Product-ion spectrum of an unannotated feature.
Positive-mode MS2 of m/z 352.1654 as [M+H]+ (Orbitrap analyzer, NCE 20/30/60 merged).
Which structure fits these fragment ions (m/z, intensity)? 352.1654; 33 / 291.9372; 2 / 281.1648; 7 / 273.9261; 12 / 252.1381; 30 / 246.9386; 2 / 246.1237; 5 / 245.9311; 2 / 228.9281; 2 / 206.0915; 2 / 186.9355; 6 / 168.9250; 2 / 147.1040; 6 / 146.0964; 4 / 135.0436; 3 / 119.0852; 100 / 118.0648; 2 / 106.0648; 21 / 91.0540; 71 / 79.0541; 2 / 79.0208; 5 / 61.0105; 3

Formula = C20H21N3O3
Groups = amide, imide, urea, benzene ring
Smiles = CC(C)(C(=O)Nc1ccc(CC2NC(=O)NC2=O)cc1)c1ccccc1
